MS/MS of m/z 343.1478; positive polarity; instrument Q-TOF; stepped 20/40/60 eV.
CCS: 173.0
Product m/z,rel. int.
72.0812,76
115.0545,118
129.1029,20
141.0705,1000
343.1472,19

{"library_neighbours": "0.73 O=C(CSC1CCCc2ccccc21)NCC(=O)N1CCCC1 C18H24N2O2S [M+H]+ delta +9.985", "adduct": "[M+H]+", "neutral_mass": "342.1402", "formula": "C19H22N2O2S", "fragments": "141.0705 C11H9+; 72.0812 C4H10N+", "groups": "amide, thioether, benzene ring, pyrrolidine", "smiles": "O=C(CSCc1cccc2ccccc12)NCC(=O)N1CCCC1"}
